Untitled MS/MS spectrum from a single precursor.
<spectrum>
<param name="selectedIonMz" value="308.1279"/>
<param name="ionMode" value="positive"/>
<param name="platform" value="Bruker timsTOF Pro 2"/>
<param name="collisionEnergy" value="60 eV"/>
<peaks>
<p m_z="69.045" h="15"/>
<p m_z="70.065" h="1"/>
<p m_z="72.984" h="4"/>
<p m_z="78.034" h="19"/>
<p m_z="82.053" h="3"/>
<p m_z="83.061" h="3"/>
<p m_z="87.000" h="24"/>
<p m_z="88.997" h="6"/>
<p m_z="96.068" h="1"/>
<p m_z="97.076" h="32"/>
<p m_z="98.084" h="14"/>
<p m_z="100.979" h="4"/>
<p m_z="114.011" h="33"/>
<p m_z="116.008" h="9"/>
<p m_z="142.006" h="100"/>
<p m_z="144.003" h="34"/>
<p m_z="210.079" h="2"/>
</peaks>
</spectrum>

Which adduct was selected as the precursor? [M+H]+
Predicted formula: C14H18ClN5O
Structural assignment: CN1CCN(C(=O)c2cc(Cl)cn2C)CC1c1ncc[nH]1
